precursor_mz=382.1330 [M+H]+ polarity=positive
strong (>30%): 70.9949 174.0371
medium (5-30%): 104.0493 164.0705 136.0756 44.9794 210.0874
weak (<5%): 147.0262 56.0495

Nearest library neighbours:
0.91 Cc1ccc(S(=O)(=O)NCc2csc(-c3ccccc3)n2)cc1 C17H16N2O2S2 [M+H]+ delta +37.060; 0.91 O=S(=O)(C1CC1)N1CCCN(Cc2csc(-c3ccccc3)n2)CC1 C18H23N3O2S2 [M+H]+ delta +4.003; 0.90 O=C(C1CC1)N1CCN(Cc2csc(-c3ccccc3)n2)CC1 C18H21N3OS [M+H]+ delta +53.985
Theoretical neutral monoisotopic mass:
381.1259
Predicted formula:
C19H19N5O2S
Substructures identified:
amide, benzene ring, morpholine, thiazole
Proposed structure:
O=C(NCc1csc(-c2ccccc2)n1)c1ccc(N2CCOCC2)nn1
Which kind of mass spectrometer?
Orbitrap ID-X
Which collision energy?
NCE 60%
